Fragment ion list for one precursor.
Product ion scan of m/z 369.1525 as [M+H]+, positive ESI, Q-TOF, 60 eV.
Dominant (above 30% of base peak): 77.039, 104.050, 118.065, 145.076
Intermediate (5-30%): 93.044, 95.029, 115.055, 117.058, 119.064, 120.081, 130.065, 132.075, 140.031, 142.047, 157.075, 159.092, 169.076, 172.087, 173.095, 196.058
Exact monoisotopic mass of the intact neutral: 368.1449
What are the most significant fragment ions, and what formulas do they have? 145.076 C9H9N2+, 118.065 C8H8N+, 77.039 C6H5+
Loss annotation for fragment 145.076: C11H10F2N2O
Suggest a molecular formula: C20H18F2N4O
Which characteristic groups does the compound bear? lactam; aniline nitrogen; benzene ring; pyrazole; aryl fluoride
Best-matching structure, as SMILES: Cc1c(NC2CCN(c3c(F)cccc3F)C2=O)cnn1-c1ccccc1
